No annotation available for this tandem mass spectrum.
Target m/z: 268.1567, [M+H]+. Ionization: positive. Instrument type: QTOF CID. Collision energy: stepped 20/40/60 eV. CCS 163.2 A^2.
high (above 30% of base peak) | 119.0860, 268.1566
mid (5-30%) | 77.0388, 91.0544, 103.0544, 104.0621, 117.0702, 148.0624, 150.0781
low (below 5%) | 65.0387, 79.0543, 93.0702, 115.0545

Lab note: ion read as [M+H]+, so M = 268.1567 - 1.0073 = 267.1494 Da.
The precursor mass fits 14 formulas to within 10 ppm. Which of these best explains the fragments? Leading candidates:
C12H18FN5O -0.4 ppm, 100%
C15H17N5 +3.8 ppm, 100%
C12H21N5S -8.8 ppm, 100%
Tied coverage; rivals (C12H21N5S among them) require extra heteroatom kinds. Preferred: C15H17N5, +3.8 ppm, RDBE 10.
Given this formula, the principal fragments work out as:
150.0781 C6H8N5+, loss of C9H10
119.0860 C9H11+, loss of C6H7N5
104.0621 C8H8+, loss of C7H10N5
91.0544 C7H7+, loss of C8H11N5; benzyl/tropylium
77.0388 C6H5+, loss of C9H13N5; phenyl
Fragment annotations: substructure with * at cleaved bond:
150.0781 *N(C)c1ncnc2[nH]ncc12
119.0860 *Cc1cc(C)ccc1C
104.0621 *c1cc(C)ccc1C
Best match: N-[(2,5-dimethylphenyl)methyl]-N-methyl-1H-pyrazolo[3,4-d]pyrimidin-4-amine (C15H17N5), SMILES C(c1cc(C)ccc1C)N(C)c1ncnc2[nH]ncc12
